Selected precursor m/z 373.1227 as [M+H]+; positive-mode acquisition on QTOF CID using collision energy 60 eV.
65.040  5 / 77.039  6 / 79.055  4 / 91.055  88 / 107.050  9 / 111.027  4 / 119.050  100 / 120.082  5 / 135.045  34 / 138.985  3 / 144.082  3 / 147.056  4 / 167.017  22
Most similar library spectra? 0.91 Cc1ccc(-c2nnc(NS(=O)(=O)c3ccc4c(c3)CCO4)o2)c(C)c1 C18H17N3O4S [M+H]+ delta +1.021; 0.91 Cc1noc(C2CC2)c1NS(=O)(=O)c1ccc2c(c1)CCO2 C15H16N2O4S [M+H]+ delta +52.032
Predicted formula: C19H20N2O4S
Which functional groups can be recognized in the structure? lactam; sulfonamide; benzene ring
What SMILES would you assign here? Cc1ccc(N2CCC(NS(=O)(=O)c3ccc4c(c3)CCO4)C2=O)cc1
What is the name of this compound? N-[1-(4-methylphenyl)-2-oxopyrrolidin-3-yl]-2,3-dihydro-1-benzofuran-5-sulfonamide
